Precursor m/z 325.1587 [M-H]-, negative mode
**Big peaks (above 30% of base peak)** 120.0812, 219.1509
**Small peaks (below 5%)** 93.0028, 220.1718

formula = C16H26N2O3S
fragments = 219.1509 C13H19N2O-; 120.0812 C8H10N-; 93.0028 C2H5O2S-
smiles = CCc1cccc(NC(=O)CN(CCS(C)(=O)=O)C(C)C)c1
instrument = Bruker timsTOF Pro 2
collision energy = 20/40/60 eV combined
ccs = 180.9
